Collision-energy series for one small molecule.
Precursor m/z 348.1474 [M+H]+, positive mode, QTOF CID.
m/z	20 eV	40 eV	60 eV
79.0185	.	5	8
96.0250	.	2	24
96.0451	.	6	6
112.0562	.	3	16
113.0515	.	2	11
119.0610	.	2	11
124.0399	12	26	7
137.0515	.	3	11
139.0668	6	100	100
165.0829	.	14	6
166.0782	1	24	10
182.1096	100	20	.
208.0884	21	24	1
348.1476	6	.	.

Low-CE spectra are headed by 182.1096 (C9H13FN3+); high-CE spectra are headed by 139.0668 (C7H8FN2+).
- Major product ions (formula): 208.0884 C10H11FN3O+; 182.1096 C9H13FN3+; 166.0782 C8H9FN3+; 165.0829 C9H10FN2+; 139.0668 C7H8FN2+; 137.0515 C7H6FN2+; 124.0399 C6H6NO2+; 113.0515 C5H6FN2+
- What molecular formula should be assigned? C16H18FN5O3
- Which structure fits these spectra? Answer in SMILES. NC(=O)c1ccc(CNC(=O)N2CCN(c3ncccc3F)CC2)o1
